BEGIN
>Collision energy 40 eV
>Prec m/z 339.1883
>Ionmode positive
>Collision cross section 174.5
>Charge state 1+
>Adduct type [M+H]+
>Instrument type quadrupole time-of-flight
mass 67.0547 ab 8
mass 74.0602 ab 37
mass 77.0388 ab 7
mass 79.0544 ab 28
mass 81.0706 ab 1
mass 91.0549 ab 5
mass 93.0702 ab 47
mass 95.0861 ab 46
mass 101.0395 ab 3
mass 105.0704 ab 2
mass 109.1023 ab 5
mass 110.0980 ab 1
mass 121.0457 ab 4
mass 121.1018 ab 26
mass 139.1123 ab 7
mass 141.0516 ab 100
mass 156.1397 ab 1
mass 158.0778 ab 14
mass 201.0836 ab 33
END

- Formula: C18H24F2N2O2
- Enter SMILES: O=C(NCCc1ccc(F)cc1F)NC1CCOC2(CCCC2)C1
